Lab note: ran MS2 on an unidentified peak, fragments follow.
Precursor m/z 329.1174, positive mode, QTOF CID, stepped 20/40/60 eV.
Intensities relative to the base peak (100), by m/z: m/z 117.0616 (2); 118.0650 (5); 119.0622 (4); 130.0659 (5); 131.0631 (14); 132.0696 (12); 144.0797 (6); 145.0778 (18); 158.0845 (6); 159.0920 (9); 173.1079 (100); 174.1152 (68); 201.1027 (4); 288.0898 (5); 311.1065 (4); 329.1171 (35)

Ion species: [M+H]+
Provide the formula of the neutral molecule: C17H17ClN4O
Structure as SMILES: Cc1ncc(Cl)c(C(=O)N2CCN(C3CC3)c3ccccc32)n1
Exam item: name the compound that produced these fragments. 1-(5-chloro-2-methylpyrimidine-4-carbonyl)-4-cyclopropyl-1,2,3,4-tetrahydroquinoxaline
